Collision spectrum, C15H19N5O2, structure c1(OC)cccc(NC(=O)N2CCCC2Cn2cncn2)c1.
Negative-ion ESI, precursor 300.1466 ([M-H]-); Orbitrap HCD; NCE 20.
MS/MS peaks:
> 68.0248 1.000,
> 122.0605 0.309,
> 177.0774 0.069,
> 231.1131 0.026,
> 300.1458 0.055
